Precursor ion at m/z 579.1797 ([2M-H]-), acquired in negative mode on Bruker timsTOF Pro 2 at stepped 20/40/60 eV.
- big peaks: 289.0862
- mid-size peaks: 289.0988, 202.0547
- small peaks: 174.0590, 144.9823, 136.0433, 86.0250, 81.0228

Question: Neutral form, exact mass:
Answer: 290.0936
Question: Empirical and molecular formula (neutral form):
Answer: C11H18N2O5S
Question: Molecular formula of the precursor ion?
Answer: C22H35N4O10S2-
Question: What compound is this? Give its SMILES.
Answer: CC(C)(C)NS(=O)(=O)c1ccc(C(=O)NCCO)o1
Question: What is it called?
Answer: 5-(tert-butylsulfamoyl)-N-(2-hydroxyethyl)furan-2-carboxamide
